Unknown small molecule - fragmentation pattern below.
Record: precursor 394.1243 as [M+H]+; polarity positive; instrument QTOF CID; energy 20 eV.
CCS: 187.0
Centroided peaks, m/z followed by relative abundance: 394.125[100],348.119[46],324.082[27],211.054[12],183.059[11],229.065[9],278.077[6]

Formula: C18H20FN3O4S
Smiles: C(=O)(Nc1nc(CC(=O)NC(Cc2ccc(F)cc2)C(=O)O)cs1)C(C)C
